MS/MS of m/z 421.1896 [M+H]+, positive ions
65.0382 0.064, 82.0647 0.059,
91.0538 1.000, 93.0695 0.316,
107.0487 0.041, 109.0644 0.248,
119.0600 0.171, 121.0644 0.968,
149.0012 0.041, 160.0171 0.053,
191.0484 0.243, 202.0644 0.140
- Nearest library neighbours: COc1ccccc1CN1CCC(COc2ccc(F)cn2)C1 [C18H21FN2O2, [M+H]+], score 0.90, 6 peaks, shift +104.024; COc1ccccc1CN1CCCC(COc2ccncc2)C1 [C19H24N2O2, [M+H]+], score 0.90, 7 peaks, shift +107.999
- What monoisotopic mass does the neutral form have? 420.1831
- Suggest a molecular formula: C20H28N4O4S
- Compound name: N-[(2-METHOXYPHENYL)METHYL]-1-{[1-(PROPAN-2-YL)-1H-IMIDAZOL-4-YL]SULFONYL}PIPERIDINE-4-CARBOXAMIDE
- SMILES: COc1ccccc1CNC(=O)C1CCN(S(=O)(=O)c2cn(C(C)C)cn2)CC1
- Instrument: Orbitrap ID-X
- Collision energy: 60% (normalized)
